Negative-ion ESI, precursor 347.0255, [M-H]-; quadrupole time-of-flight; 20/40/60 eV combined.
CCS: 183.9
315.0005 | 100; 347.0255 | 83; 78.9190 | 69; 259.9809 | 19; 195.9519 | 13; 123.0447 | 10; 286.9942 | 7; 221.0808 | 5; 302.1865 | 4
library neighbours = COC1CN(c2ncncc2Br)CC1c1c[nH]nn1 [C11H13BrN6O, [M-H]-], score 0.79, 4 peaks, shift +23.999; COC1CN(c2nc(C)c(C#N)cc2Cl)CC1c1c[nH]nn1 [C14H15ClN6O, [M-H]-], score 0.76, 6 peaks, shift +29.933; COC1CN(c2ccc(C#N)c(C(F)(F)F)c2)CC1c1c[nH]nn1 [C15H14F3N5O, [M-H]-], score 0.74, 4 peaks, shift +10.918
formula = C13H13BrN6O
fragments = 315.0005 C12H8BrN6-; 259.9809 C11H7BrN3-; 78.9190 Br-
smiles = COC1CN(c2ncc(Br)cc2C#N)CC1c1c[nH]nn1
